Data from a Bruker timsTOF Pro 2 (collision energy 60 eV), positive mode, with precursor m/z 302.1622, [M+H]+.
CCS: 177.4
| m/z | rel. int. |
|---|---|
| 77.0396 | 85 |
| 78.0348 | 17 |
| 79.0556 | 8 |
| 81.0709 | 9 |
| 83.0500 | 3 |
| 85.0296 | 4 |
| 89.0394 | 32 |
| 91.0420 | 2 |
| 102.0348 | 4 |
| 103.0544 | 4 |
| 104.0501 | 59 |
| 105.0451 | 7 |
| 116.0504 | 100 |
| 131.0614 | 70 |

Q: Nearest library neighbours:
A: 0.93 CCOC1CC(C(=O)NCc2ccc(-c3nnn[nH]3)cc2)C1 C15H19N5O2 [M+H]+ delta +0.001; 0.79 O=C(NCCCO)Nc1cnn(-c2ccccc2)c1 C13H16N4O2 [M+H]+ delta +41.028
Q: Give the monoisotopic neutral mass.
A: 301.1539
Q: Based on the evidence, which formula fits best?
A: C15H19N5O2
Q: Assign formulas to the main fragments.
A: 116.0504 C8H6N+, 104.0501 C7H6N+, 89.0394 C7H5+, 85.0296 C4H5O2+, 81.0709 C6H9+, 79.0556 C6H7+, 78.0348 C5H4N+, 77.0396 C6H5+
Q: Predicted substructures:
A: amide; benzene ring
Q: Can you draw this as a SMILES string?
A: O=C(CC1CCCOC1)NCc1ccc(-c2nnn[nH]2)cc1
